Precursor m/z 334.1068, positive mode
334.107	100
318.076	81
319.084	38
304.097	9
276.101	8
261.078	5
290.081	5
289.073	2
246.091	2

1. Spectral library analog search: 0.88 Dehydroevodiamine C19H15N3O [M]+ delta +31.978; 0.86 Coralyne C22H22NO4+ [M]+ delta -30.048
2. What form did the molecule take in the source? [M+H]+
3. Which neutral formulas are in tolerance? C10H13F2N7O4 (-0.6 ppm), C12H25ClFNO2S2 (-1.2 ppm), C20H15NO4 (-1.8 ppm); 36 CHNOPSFCl formulas within 5 ppm
4. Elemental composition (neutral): C20H15NO4
5. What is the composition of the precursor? C20H16NO4+
6. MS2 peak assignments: 319.084 C19H13NO4+; 318.076 C19H12NO4+; 304.097 C19H14NO3+
7. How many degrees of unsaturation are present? 14
8. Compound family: Alkaloids and derivatives > Benzophenanthridine alkaloids
9. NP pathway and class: Alkaloids > Tyrosine alkaloids
10. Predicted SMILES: c12ccc3c(c1OCO2)CN(C)c1c-3ccc2cc3c(cc12)OCO3
11. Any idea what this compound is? Dihydrosanguinarine
12. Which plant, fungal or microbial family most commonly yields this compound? Papaveraceae
13. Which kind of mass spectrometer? Orbitrap ID-X
14. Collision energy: NCE 20/45/60 merged
